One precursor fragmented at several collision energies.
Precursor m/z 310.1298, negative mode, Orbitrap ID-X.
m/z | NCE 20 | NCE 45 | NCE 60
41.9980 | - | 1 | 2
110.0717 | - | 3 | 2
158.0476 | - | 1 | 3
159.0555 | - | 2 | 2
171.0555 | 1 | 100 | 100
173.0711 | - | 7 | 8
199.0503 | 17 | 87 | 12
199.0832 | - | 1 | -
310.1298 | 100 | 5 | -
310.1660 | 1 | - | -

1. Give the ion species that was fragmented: [M-H]-
2. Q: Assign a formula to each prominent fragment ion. 199.0503 C11H7N2O2-
3. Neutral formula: C16H17N5O2
4. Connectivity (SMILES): Cc1n[nH]c(C)c1NC(=O)CCc1nc(=O)c2ccccc2[nH]1
